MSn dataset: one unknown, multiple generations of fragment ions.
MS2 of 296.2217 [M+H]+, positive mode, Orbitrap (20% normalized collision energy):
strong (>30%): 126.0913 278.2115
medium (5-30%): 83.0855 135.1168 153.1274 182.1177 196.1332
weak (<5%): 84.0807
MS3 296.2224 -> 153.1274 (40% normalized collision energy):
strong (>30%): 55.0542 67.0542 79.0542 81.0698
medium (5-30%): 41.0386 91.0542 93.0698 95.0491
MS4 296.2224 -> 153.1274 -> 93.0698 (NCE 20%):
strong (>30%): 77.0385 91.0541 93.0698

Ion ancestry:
C17H30NO3+ -(C7H13NO2)-> C10H17O+ -(C3H8O)-> C7H9+
Question: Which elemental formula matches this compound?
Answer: C17H29NO3
Question: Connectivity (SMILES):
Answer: C(C)(O)(CC(=O)NC1CCOC2(CCCCC2)C1)C1CC1
